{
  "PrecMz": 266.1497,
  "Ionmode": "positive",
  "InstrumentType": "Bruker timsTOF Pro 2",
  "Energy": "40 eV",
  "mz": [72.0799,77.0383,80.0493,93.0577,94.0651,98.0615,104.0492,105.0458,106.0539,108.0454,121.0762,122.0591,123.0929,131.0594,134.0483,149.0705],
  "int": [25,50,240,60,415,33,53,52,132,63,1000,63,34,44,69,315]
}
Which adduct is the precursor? [M+H]+
Which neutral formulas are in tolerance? C13H19N3O3 (-0.8 ppm), C8H20ClN7O (+2.4 ppm), C9H15N9O (+9.3 ppm); 10 CHNOPSFCl formulas within 10 ppm
Molecular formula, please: C13H19N3O3
Which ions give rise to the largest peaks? 149.0705 C8H9N2O+, 121.0762 C7H9N2+, 94.0651 C6H8N+
Detected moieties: amide; alcohol; pyrazole
Structure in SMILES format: CN(C(=O)C1CC1c1cnn(C)c1)C1COCC1O
